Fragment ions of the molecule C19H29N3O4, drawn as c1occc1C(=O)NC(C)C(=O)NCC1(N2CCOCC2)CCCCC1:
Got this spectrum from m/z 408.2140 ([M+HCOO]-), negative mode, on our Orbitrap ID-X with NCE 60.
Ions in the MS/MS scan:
41.998 : 36, 44.998 : 83, 67.018 : 100, 94.029 : 22, 110.024 : 9, 138.056 : 7, 207.113 : 7, 294.182 : 27
